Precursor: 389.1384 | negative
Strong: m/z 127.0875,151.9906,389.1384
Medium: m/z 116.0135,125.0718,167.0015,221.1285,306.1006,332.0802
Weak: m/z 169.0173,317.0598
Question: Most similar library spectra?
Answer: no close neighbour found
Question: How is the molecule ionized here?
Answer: [M-H]-
Question: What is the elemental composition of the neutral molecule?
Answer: C19H23ClN4O3
Question: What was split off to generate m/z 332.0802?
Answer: C3H7N
Question: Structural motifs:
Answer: amide; benzene ring; piperidine; aryl chloride
Question: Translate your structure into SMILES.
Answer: CN(CC(=O)NC1CC1)C(=O)C1CCN(c2noc3ccc(Cl)cc23)CC1
Question: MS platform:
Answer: Orbitrap ID-X
Question: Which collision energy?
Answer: merged NCE 20/30/60
